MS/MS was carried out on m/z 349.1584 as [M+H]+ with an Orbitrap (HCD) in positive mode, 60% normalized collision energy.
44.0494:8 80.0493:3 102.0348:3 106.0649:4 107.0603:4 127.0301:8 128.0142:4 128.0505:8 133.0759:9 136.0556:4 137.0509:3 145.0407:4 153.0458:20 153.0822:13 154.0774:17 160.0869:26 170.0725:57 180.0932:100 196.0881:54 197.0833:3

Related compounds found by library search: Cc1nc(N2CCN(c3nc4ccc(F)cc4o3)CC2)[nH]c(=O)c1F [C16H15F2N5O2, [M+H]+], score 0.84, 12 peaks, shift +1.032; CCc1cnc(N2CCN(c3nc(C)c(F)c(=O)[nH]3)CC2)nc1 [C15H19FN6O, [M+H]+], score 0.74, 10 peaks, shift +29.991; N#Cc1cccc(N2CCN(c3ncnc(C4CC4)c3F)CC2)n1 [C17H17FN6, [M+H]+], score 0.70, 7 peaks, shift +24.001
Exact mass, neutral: 348.1510
Which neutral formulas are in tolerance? C16H18F2N6O (+0.3 ppm), C9H26FN6O3PS (+0.7 ppm), C15H22F2N2O5 (+4.2 ppm), C13H24F4N2O2S (+4.8 ppm), C15H23ClF2N4O (-4.9 ppm); 36 CHNOPSFCl formulas within 5 ppm
Predicted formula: C16H18F2N6O
Fragmentation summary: 196.0881 C9H11FN3O+, 180.0932 C9H11FN3+, 170.0725 C7H9FN3O+, 160.0869 C9H10N3+, 154.0774 C7H9FN3+, 153.0458 C7H6FN2O+, 127.0301 C5H4FN2O+, 44.0494 C2H6N+
What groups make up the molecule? piperazine, pyrimidine, aryl fluoride
Structure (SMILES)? Cc1nc(N2CCN(c3ncnc(C4CC4)c3F)CC2)[nH]c(=O)c1F
